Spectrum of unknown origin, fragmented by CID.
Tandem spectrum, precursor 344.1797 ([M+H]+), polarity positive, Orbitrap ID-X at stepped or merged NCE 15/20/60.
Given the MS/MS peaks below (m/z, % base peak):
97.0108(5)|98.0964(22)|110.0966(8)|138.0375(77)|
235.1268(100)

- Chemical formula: C19H25N3OS
- Proposed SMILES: Cc1cccnc1OCC1CCN(Cc2nc3c(s2)CCC3)CC1
